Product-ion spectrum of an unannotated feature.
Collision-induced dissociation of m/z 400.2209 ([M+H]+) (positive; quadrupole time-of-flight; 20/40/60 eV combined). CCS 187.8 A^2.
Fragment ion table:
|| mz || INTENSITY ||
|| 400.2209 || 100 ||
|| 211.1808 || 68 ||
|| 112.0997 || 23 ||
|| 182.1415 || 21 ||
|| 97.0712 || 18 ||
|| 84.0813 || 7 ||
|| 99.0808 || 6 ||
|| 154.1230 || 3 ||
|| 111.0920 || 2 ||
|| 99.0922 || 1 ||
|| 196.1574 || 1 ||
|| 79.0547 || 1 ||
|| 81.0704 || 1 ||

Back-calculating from [M+H]+, 400.2209 - 1.0073 yields a neutral mass of 399.2136 Da.
Mass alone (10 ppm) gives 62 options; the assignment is C20H28F3N3O2, error +0.7 ppm, RDBE 7.
Consistent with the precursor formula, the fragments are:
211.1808 C12H23N2O+, loss of C8H6F3NO
182.1415 C10H18N2O+, loss of C10H11F3NO
112.0997 C6H12N2+, loss of C14H17F3NO2
99.0808 C6H11O+, loss of C14H18F3N3O
84.0813 C5H10N+, loss of C15H19F3N2O2
Annotated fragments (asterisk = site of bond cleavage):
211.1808 *C(C)N1CCN(CC2CCOCC2)CC1
182.1415 *N1CCN(CC2CCOCC2)CC1
112.0997 *C(C)N1CCN(*)CC1
99.0808 *CC1CCOCC1
Hit: 2-{4-[(oxan-4-yl)methyl]piperazin-1-yl}-N-[2-(trifluoromethyl)phenyl]propanamide, C20H28F3N3O2, CC(C(=O)Nc1ccccc1C(F)(F)F)N1CCN(CC2CCOCC2)CC1
Note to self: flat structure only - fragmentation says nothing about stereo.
